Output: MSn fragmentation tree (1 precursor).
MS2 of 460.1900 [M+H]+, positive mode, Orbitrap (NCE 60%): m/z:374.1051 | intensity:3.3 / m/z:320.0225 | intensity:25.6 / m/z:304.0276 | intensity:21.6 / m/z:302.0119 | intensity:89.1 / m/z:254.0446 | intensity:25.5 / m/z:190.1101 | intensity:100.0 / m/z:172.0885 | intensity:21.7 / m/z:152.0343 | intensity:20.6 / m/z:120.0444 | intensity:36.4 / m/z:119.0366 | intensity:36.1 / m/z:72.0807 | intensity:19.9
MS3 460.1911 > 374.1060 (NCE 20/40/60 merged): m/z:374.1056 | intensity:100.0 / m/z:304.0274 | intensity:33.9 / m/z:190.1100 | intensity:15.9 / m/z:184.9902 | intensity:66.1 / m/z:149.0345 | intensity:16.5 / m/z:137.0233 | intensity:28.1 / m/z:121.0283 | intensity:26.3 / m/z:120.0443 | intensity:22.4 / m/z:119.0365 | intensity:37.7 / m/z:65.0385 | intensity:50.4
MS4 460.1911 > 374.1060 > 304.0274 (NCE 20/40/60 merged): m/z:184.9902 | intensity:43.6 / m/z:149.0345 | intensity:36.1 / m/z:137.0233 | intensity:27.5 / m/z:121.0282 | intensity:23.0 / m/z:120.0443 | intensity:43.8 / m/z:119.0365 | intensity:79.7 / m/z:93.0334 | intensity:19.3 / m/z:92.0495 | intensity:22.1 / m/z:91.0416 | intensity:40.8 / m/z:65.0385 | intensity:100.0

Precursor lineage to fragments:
C23H30N3O5S+ -(C4H10N2)-> C19H20NO5S+ -(C5H10)-> C14H10NO5S+
Which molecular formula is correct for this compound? C23H29N3O5S. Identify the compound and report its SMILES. NC(=O)c1cc(S(=O)(=O)Nc2ccc(C(=O)N3CCCC3)cc2)ccc1OCCC(C)C.
